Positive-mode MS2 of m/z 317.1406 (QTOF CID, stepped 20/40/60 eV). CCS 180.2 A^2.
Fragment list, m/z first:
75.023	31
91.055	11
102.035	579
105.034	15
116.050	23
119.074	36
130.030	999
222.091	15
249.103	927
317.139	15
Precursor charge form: [M+H]+. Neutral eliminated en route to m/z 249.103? C3H4N2. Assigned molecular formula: C19H16N4O. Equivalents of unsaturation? 14. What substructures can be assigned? amide, nitrile, benzene ring, pyrazole. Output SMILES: n1(Cc2ccc(CNC(=O)c3ccc(C#N)cc3)cc2)cccn1.
